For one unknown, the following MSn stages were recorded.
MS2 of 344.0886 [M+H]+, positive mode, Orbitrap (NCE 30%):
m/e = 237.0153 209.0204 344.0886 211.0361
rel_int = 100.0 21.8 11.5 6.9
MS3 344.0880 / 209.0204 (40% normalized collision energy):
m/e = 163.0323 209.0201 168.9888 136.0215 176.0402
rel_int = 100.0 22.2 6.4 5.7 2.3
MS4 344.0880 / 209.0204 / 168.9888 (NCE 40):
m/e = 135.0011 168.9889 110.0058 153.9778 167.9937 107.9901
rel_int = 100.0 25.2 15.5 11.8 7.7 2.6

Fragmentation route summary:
C17H18N3OS2+, minus C8H9NO gives C9H9N2S2+, minus C3H4 gives C6H5N2S2+
Identify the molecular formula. C17H17N3OS2
Give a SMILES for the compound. Cc1ccccc1NC(=O)CSc1ncnc2sc(C)c(C)c12
